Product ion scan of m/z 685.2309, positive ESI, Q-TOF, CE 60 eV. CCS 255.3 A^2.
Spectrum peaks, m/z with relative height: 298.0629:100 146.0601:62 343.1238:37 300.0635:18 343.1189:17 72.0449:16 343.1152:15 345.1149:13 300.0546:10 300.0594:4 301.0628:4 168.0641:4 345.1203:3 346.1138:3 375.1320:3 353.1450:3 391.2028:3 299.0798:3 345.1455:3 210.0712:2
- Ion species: [2M+H]+
- Give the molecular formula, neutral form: C19H19ClN2O2
- Fragmentation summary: 298.0629 C17H13ClNO2+; 146.0601 C9H8NO+; 72.0449 C3H6NO+
- Connectivity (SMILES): CN(C)C(=O)c1ccc2c(c1)CCN2C(=O)Cc1ccc(Cl)cc1
